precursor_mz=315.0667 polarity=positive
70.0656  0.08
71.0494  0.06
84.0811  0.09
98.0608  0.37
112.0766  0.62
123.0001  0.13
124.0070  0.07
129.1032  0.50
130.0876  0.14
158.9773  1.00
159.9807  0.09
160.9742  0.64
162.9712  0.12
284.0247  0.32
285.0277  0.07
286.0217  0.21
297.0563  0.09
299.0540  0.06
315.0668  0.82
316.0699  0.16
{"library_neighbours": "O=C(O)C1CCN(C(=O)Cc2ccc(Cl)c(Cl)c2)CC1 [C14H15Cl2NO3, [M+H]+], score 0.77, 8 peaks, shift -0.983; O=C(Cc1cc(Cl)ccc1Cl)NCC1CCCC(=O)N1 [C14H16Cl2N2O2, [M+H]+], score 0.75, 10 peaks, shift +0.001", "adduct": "[M+H]+", "candidate_formulas": "C14H16Cl2N2O2 (+1.7 ppm), C12H20ClFO2S2 (+5.4 ppm), C8H10F4N6OS (+6.8 ppm); 82 CHNOPSFCl formulas within 10 ppm", "formula": "C14H16Cl2N2O2", "neutral_losses": "CH5N (methylamine) to 284.0247", "smiles": "CN1CC(NC(=O)Cc2cc(Cl)ccc2Cl)CCC1=O", "instrument": "Bruker timsTOF Pro 2", "collision_energy": "20/40/60 eV combined", "ccs": "169.5"}
